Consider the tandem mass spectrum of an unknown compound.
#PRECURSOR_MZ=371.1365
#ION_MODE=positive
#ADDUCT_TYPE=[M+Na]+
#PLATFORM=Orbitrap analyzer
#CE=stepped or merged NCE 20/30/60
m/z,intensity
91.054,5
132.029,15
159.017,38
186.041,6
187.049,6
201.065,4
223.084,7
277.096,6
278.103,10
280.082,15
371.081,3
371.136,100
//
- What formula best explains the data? C21H20N2O3
- Key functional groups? amide, benzene ring, pyridine
- Structure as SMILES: CC(Oc1ccccc1)C(=O)Nc1ncccc1OCc1ccccc1
